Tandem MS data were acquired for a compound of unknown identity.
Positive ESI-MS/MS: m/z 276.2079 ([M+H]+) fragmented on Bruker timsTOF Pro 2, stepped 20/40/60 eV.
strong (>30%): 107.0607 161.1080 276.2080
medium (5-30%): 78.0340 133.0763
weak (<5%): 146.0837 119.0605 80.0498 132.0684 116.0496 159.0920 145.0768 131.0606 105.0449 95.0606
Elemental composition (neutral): C16H25N3O
In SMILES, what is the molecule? OC1CCCCC1NC1CCN(c2ccccn2)CC1
